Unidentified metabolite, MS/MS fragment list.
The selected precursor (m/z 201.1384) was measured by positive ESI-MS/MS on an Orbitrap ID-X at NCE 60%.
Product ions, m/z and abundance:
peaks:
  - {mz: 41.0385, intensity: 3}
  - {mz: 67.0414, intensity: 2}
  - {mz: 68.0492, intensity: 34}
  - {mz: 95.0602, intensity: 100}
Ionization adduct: [M+H]+
Assigned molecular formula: C13H16N2
Which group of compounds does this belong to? Benzene and substituted derivatives / Xylenes
Resolved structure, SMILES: Cc1cccc(C(C)c2cnc[nH]2)c1C
